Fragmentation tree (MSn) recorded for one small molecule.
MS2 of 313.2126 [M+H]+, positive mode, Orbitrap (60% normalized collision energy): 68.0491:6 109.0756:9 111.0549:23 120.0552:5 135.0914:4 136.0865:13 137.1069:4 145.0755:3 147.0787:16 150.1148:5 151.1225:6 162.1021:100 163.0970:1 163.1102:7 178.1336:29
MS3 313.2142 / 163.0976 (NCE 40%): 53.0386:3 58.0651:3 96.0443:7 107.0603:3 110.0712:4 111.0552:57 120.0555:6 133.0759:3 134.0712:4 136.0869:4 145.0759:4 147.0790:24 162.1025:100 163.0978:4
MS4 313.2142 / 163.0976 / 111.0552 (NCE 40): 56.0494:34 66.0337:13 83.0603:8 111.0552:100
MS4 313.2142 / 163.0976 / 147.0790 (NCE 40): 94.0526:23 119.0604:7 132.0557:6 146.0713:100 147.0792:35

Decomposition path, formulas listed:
C17H25N6+, minus C9H14N2 gives C8H11N4+, minus H2N gives C8H9N3+
Formula: C17H24N6
Smiles: Cc1cnc(N2CCN(c3cc(C)nc(C(C)C)n3)CC2)nc1
